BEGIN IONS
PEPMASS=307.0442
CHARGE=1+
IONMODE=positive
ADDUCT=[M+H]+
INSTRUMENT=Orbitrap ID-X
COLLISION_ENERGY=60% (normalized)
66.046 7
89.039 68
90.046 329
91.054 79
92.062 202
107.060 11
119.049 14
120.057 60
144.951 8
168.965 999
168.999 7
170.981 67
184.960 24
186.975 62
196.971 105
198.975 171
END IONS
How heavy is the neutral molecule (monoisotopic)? 306.0368. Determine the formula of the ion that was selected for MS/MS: C14H16BrN2O+. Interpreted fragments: 168.965 C7H6Br+; 92.062 C7H8+; 90.046 C7H6+. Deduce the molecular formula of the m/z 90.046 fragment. C7H6+. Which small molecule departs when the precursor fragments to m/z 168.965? C7H10N2O. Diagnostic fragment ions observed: 91.054 = benzyl/tropylium. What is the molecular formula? C14H15BrN2O. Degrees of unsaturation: 8. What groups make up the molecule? methoxy; secondary amine; benzene ring; pyridine; aryl bromide. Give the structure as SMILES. COc1ccc(Br)cc1CNCc1ccccn1.
